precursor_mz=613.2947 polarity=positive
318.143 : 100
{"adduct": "[2M+Na]+", "neutral_mass": "295.1532", "formula": "C14H21N3O4", "instrument": "Bruker timsTOF Pro 2", "collision_energy": "stepped 20/40/60 eV", "ccs": "236.5"}
